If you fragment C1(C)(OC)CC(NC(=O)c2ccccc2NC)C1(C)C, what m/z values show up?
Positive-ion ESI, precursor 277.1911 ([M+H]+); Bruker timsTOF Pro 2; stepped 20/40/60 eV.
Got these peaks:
STRONG: 134.061 [C8H8NO+]. MEDIUM: 116.050 [C8H6N+] 77.039 [C6H5+] 106.066 [C7H8N+] 91.055 [C7H7+] 79.055 [C6H7+] 277.191 [C16H25N2O2+].
Ion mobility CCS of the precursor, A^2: 172.2
